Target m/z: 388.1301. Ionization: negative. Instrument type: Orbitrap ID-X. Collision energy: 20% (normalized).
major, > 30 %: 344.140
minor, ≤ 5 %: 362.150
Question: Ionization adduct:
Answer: [M-H]-
Question: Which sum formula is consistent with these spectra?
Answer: C22H19N3O4
Question: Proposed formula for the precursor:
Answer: C22H18N3O4-
Question: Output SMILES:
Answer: CCOc1ccc(-c2[nH]nc3nc(-c4cccc(OC)c4)cc(C(=O)O)c23)cc1
